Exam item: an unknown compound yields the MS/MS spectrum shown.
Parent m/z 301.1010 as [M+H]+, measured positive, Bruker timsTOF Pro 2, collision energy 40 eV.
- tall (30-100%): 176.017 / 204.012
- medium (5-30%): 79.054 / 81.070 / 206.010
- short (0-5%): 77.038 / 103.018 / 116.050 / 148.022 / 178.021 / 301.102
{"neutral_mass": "300.0932", "fragments": "204.012 C10H6NO2S+, 176.017 C9H6NOS+, 148.022 C8H6NS+, 81.070 C6H9+, 79.054 C6H7+", "formula": "C16H16N2O2S", "rdbe": "10", "smiles": "O=C(c1cccc(Oc2nccs2)c1)N1CC2CCC1C2"}
